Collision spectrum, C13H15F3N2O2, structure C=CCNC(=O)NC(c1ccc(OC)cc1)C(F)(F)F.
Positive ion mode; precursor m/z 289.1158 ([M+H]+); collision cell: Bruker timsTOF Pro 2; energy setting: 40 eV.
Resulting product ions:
LARGE, 30-100% | 189.053 [C9H8F3O+] 139.056
MEDIUM, 5-30% | 98.021 [C2H3F3N+]
SMALL, 0-5% | 109.065 [C7H9O+]
Collision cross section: 158.3
